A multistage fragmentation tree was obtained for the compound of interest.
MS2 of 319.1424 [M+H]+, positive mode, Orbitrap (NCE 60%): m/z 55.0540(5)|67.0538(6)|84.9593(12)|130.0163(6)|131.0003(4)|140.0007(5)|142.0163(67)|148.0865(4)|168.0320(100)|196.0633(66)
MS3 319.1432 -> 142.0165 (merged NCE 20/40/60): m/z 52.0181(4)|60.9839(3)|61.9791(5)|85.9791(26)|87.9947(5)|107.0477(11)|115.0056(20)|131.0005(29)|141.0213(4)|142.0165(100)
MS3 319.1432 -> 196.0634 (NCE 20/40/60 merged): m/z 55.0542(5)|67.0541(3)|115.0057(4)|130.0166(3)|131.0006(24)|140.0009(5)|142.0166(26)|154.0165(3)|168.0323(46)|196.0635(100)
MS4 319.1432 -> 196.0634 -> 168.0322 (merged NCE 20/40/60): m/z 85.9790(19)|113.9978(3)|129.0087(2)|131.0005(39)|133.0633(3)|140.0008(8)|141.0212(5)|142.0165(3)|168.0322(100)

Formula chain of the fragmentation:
C15H20ClN6+ -(C10H15N3)-> C5H5ClN3+
C15H20ClN6+ -(C6H9N3)-> C9H11ClN3+ -(C2H4)-> C7H7ClN3+
Formula: C15H19ClN6
Name: N-[1-(5-chloropyrimidin-2-yl)piperidin-3-yl]-N,5-dimethylpyrimidin-2-amine
Smiles: Cc1cnc(N(C)C2CCCN(c3ncc(Cl)cn3)C2)nc1
